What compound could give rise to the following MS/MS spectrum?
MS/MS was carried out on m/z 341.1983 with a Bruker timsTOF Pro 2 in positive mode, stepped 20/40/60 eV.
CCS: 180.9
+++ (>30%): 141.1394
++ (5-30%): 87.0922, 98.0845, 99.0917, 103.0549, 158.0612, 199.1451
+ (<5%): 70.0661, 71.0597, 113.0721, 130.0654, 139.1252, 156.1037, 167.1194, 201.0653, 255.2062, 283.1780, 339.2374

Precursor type [M+H]+; M(neutral) = 341.1983 - 1.0073 = 340.1910 Da.
Candidates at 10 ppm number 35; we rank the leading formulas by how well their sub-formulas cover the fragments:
C19H24N4O2 +3.2 ppm, 96%
C12H21FN10O +7.8 ppm, 96%
C12H24N10S +1.2 ppm, 94%
C17H29N2O3P -1.6 ppm, 92%
Tie-break: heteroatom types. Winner C19H24N4O2 (+3.2 ppm, RDBE 10); runner-up C12H21FN10O needs more element kinds.
Formulas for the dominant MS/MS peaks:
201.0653 C11H9N2O2+, loss of C8H16N2
158.0612 C10H8NO+, loss of C9H17N3O
141.1394 C8H17N2+, loss of C11H8N2O2
130.0654 C9H8N+, loss of C10H17N3O2
99.0917 C5H11N2+, loss of C14H14N2O2
98.0845 C5H10N2+, loss of C14H15N2O2
87.0922 C4H11N2+, loss of C15H14N2O2
Cleavage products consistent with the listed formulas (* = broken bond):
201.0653 *C(=O)NCc1coc(-c2ccccc2)n1
158.0612 *Cc1coc(-c2ccccc2)n1
141.1394 *N1CCN(CC2CC2)CC1
99.0917 *CN1CCN(*)CC1
Everything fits O=C(NCc1coc(-c2ccccc2)n1)N1CCN(CC2CC2)CC1, a C19H24N4O2 molecule.
